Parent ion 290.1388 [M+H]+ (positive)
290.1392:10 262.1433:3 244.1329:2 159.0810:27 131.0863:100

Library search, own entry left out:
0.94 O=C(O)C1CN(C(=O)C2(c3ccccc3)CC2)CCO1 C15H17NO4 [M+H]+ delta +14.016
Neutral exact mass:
289.1314
What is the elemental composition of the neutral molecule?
C16H19NO4
Proposed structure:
Cc1ccccc1C1(C(=O)N2CCOC(C(=O)O)C2)CC1
Q: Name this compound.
4-[1-(2-methylphenyl)cyclopropanecarbonyl]morpholine-2-carboxylic acid
Instrument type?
Bruker timsTOF Pro 2
Which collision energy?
20 eV
Collision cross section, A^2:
162.0
